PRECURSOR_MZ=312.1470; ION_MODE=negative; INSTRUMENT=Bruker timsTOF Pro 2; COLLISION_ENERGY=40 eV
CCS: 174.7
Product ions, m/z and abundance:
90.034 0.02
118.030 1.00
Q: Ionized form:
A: [M-H]-
Q: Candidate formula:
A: C16H19N5O2
Q: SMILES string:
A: [nH]1cc(C2CN(CCOc3ccccc3C#N)CC2OC)nn1
Q: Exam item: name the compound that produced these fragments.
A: 2-{2-[(3S,4S)-3-methoxy-4-(1H-1,2,3-triazol-4-yl)pyrrolidin-1-yl]ethoxy}benzonitrile
